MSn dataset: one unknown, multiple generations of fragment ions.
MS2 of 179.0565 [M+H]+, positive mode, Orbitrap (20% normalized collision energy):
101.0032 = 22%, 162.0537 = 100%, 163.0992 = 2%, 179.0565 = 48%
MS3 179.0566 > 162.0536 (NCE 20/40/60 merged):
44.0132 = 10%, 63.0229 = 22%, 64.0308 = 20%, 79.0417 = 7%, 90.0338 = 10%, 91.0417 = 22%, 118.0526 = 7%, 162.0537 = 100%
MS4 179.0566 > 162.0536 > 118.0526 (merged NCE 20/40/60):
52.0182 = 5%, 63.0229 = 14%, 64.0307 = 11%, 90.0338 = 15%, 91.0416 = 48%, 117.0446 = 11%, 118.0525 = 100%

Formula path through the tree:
C7H7N4O2+ -(HO)-> C7H6N4O+ -(N2O)-> C7H6N2+
formula: C7H6N4O2
smiles: Nc1n[n+]([O-])c2ccccc2[n+]1[O-]
name: Tirapazamine
